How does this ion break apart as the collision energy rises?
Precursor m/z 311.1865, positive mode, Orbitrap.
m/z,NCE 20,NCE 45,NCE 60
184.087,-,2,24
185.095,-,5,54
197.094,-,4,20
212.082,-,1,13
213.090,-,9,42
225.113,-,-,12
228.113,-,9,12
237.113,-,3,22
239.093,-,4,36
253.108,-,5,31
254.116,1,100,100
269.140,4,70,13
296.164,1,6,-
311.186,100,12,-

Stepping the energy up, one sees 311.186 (C18H23N4O+) lose its lead to 254.116 (C14H14N4O+).
ADDUCT	[M+H]+
FRAGMENTS	269.140 C15H17N4O+, 254.116 C14H14N4O+, 253.108 C14H13N4O+, 237.113 C14H13N4+, 225.113 C13H13N4+, 185.095 C11H11N3+, 184.087 C11H10N3+
FORMULA	C18H22N4O
SMILES	COc1ccccc1-c1c(C)nn2c(NC(C)C)cc(C)nc12
